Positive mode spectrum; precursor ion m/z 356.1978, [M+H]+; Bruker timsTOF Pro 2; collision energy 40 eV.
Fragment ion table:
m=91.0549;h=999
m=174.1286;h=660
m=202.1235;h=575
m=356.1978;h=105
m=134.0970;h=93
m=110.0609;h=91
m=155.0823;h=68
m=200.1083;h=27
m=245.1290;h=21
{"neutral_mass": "355.1896", "precursor_ion": "C20H26N3O3+", "fragments": "202.1235 C13H16NO+, 174.1286 C12H16N+, 91.0549 C7H7+", "diagnostic_ions": "91.0549 = benzyl/tropylium", "formula": "C20H25N3O3", "rdbe": "10", "groups": "amide; alcohol; tertiary amine; benzene ring; piperidine", "smiles": "O=C(C1CCCN(Cc2ccccc2)C1)N1CC(c2cc(CO)on2)C1"}
